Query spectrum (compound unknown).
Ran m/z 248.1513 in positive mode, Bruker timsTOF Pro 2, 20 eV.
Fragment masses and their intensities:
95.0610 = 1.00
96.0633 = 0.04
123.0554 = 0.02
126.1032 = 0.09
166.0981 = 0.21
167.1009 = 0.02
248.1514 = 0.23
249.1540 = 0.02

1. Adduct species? [M+H]+
2. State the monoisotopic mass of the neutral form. 247.1433
3. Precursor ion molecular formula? C12H18N5O+
4. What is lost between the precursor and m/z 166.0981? C4H6N2
5. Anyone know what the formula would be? C12H17N5O
6. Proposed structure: Cc1cnn(CC(=O)N(C)Cc2nccn2C)c1
7. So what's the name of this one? N-methyl-N-[(1-methyl-1H-imidazol-2-yl)methyl]-2-(4-methyl-1H-pyrazol-1-yl)acetamide
